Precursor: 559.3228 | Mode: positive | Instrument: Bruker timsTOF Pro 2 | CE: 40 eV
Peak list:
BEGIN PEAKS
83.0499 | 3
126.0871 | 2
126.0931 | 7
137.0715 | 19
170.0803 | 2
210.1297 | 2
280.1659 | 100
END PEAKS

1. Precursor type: [2M+H]+
2. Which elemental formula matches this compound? C14H21N3O3
3. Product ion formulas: 280.1659 C14H22N3O3+; 137.0715 C7H9N2O+; 126.0931 C7H12NO+
4. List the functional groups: amide, morpholine, pyrazole
5. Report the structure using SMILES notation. CCc1nn(C)cc1C(=O)N1CCOC2(CCOC2)C1
